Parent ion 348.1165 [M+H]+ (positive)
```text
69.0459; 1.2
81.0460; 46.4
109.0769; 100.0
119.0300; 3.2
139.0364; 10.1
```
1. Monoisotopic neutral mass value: 347.1081
2. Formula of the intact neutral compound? C17H15F2N3O3
3. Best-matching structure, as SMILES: O=C(Cc1coc(-c2ccc(F)c(F)c2)n1)OCCCn1cccn1
4. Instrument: Bruker timsTOF Pro 2
5. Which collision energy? 60 eV
